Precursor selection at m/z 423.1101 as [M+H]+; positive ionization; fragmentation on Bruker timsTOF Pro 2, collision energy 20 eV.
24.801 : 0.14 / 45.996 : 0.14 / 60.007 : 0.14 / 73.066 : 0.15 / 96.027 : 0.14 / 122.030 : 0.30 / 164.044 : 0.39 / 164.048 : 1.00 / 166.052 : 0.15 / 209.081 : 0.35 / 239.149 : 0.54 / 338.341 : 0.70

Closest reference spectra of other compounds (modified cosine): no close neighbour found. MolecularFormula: C18H20Cl2N6O2. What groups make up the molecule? amide, benzene ring, aryl chloride. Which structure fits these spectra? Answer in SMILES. CCC(CC)(NC(=O)c1cn(Cc2noc(C)n2)nn1)c1ccc(Cl)c(Cl)c1.
